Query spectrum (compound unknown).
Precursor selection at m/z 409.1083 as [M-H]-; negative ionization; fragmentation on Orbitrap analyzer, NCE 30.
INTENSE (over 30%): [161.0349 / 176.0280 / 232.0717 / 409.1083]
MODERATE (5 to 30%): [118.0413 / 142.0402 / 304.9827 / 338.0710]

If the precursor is [M-H]-, then M = 409.1083 + 1.0073 = 410.1156 Da.
Only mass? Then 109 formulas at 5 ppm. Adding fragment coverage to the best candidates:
C17H20FN4O5P +0.1 ppm, 98%
C11H22N8O5S2 +0.3 ppm, 98%
C18H20ClFN4O4 -0.3 ppm, 98%
C19H18N6O3S -1.3 ppm, 98%
C16H16F2N6O5 +1.3 ppm, 98%
Both C19H18N6O3S and C11H22N8O5S2 account for the product ions equally. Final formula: C19H18N6O3S (-1.3 ppm, RDBE 14).
Top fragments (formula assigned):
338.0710 C16H12N5O2S-, loss of C3H5NO
232.0717 C11H10N3O3-, loss of C8H7N3S
176.0280 C8H6N3S-, loss of C11H11N3O3
161.0349 C8H5N2O2-, loss of C11H12N4OS
Substructure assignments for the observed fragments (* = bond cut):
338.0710 *NC(=O)c1ccc(NC(=O)c2csc(Nc3ccccn3)n2)cc1
232.0717 *C(=O)Nc1ccc(C(=O)NCCC(N)=O)cc1
176.0280 *c1csc(Nc2ccccn2)n1
161.0349 *NC(=O)c1ccc(NC(*)=O)cc1
Solution: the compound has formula C19H18N6O3S and SMILES NC(=O)CCNC(=O)c1ccc(NC(=O)c2csc(Nc3ccccn3)n2)cc1.
